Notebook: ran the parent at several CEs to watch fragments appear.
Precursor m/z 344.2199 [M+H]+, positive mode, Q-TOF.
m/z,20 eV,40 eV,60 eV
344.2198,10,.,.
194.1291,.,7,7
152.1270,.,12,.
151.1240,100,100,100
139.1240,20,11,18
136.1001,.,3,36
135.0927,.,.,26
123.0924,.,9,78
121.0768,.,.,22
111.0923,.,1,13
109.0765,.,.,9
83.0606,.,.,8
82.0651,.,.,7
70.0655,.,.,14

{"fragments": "151.1240 C9H15N2+; 139.1240 C8H15N2+; 136.1001 C8H12N2+; 135.0927 C8H11N2+; 123.0924 C7H11N2+; 121.0768 C7H9N2+; 111.0923 C6H11N2+", "formula": "C17H25N7O", "smiles": "CCc1nn(C)c(CC)c1CNC(=O)Nc1nn(C(C)C)cc1C#N"}
